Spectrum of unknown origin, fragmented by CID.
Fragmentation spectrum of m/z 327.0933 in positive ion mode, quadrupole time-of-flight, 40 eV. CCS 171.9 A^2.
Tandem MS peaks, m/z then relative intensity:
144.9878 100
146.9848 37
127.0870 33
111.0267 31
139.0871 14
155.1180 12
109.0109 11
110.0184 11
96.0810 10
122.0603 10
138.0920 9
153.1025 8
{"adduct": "[M+H]+", "formula": "C15H19ClN2O2S", "smiles": "CC(C(=O)N1CCCC2(CNC(=O)C2)C1)c1ccc(Cl)s1"}
